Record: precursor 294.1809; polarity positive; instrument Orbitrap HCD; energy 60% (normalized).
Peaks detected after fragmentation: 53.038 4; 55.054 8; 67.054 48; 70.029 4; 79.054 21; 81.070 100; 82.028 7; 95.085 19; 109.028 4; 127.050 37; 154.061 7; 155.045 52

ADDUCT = [M+H]+
FORMULA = C15H23N3O3
SMILES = COc1ccc(C(=O)NC(CCO)C2CCCCC2)nn1
